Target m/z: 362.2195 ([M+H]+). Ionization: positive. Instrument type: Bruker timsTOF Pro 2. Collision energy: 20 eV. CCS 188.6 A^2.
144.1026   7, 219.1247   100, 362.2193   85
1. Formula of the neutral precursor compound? C18H27N5O3
2. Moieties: carboxylic acid; urea; piperidine; pyrrolidine; pyrimidine
3. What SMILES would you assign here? Cc1cc(CNC(=O)N2CCCC(C)(C(=O)O)C2)nc(N2CCCC2)n1
